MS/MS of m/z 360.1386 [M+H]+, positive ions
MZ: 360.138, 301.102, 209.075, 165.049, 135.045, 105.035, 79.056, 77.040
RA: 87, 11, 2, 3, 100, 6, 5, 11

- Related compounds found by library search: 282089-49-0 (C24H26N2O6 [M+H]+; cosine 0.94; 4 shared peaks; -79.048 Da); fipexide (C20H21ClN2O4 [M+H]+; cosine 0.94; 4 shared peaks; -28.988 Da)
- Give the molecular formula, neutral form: C18H21N3O3S
- Main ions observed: 301.102 C16H17N2O2S+; 135.045 C8H7O2+; 77.040 C6H5+
- Key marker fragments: 77.040 = phenyl
- Elucidated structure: CC(=O)NC1(c2nc(C)cs2)CCN(Cc2cccc3c2OCO3)C1
- Which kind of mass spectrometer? Bruker timsTOF Pro 2
- Collision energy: stepped 20/40/60 eV
- CCS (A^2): 182.7
